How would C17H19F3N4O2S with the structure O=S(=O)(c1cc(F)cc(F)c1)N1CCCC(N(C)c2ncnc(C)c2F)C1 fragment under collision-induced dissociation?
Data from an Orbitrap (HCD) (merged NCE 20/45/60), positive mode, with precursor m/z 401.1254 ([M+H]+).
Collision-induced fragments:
mz[55.0417]=6 = C3H5N+;
mz[55.0543]=19 = C4H7+;
mz[68.0495]=5 = C4H6N+;
mz[82.0652]=18 = C5H8N+;
mz[83.0730]=35 = C5H9N+;
mz[111.0242]=9;
mz[131.0305]=31;
mz[132.9920]=6 = C5H3F2S+;
mz[140.0621]=7 = C6H7FN3+;
mz[141.0261]=69;
mz[142.0778]=35 = C6H9FN3+;
mz[155.0855]=6;
mz[176.9820]=73 = C6H3F2O2S+;
mz[206.0085]=50 = C7H6F2NO2S+;
mz[260.0553]=91 = C11H12F2NO2S+;
mz[401.1252]=100 = C17H20F3N4O2S+
